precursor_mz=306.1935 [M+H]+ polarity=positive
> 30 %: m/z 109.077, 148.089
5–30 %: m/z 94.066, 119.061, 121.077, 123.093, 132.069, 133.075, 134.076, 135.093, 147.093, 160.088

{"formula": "C15H23N5O2", "fragments": "160.088 C9H10N3+, 148.089 C8H10N3+, 133.075 C8H9N2+, 123.093 C7H11N2+, 109.077 C6H9N2+", "smiles": "Cc1c(C2OCCC2NCc2nnc(C(C)C)o2)cnn1C", "instrument": "Bruker timsTOF Pro 2", "collision_energy": "60 eV"}
